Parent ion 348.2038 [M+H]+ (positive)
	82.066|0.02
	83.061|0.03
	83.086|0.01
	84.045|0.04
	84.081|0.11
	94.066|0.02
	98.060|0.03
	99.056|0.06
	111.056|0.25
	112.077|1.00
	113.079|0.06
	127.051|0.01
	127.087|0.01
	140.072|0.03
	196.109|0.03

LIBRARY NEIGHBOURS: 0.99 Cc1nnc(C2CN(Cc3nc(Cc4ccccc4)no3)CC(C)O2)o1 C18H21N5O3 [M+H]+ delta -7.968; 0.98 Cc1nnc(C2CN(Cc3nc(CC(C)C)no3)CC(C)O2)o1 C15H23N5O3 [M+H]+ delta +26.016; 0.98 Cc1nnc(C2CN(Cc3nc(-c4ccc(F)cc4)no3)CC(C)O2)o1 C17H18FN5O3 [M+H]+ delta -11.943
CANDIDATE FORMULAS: C17H25N5O3 (+2.3 ppm), C15H30N3O4P (-2.5 ppm), C14H29ClF3N3O (+4.0 ppm), C11H26N9O2P (+5.2 ppm), C15H24F3N5O (+9.3 ppm); 23 CHNOPSFCl formulas within 10 ppm
FORMULA: C17H25N5O3
FRAGMENTS: 196.109 C9H14N3O2+; 112.077 C6H10NO+; 111.056 C5H7N2O+; 99.056 C4H7N2O+; 84.081 C5H10N+; 84.045 C4H6NO+
SMILES: Cc1nnc(C2CN(Cc3noc(C4CCCCC4)n3)CC(C)O2)o1
INSTRUMENT: Bruker timsTOF Pro 2
COLLISION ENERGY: 60 eV
CCS: 182.9
